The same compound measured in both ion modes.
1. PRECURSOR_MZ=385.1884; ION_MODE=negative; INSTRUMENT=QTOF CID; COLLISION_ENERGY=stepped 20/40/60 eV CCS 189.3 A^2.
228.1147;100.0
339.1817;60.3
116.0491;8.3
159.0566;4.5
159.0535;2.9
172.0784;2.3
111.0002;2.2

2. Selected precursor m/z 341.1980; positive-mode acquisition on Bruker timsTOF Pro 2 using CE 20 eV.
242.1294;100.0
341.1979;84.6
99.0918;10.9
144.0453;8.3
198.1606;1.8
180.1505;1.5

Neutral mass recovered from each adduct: 340.1902 from 385.1884 as [M+HCOO]-, 340.1907 from 341.1980 as [M+H]+.
Formula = C19H24N4O2
Fragments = from the [M+HCOO]- precursor, 339.1817 C19H23N4O2-; 228.1147 C13H14N3O-; 159.0566 C9H7N2O-; 116.0491 C8H6N-
Smiles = O=C(CCN1CCN(C(=O)c2cccc3cc[nH]c23)CC1)NC1CC1
